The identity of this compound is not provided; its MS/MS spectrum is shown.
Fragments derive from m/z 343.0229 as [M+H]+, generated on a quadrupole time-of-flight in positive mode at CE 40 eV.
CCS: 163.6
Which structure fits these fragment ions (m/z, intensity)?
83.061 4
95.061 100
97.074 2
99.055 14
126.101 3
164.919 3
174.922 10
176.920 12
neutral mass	342.0150
precursor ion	C12H16BrN4OS+
fragments	174.922 C5H4BrS+, 99.055 C4H7N2O+, 95.061 C5H7N2+, 83.061 C4H7N2+
formula	C12H15BrN4OS
rdbe	7
groups	urea, thiophene, pyrazole, aryl bromide
smiles	CN(Cc1cnn(C)c1)C(=O)NCc1cc(Br)cs1
